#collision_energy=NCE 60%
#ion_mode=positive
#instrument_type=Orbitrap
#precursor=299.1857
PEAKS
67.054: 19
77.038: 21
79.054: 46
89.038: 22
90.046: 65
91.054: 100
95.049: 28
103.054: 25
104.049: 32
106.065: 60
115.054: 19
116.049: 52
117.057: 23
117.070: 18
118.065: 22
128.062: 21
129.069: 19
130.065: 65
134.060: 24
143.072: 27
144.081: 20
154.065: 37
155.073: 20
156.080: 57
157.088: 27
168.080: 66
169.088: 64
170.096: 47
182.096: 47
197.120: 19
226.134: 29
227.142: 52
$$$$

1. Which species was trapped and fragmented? [M+H]+
2. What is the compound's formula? C17H22N4O
3. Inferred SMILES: c1c(C2CCCC2)nnn1-c1cccc(CNC(=O)CC)c1
